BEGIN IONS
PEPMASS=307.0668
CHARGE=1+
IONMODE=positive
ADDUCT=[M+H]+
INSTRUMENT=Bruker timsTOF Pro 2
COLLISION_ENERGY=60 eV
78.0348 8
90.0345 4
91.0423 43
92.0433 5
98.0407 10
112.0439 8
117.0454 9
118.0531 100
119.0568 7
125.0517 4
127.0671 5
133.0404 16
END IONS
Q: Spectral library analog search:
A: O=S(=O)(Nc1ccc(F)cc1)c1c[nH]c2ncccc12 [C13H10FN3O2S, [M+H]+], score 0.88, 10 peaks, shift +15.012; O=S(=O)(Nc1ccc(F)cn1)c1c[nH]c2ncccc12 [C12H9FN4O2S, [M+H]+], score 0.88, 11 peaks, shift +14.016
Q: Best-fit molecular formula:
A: C13H11FN4O2S
Q: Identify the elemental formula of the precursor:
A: C13H12FN4O2S+
Q: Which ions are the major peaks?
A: 127.0671 C6H8FN2+; 125.0517 C6H6FN2+; 118.0531 C7H6N2+; 98.0407 C5H5FN+
Q: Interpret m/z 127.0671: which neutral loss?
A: C7H4N2O2S
Q: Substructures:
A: sulfonamide; pyridine; aryl fluoride
Q: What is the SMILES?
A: CN(c1ncccc1F)S(=O)(=O)c1c[nH]c2ncccc12
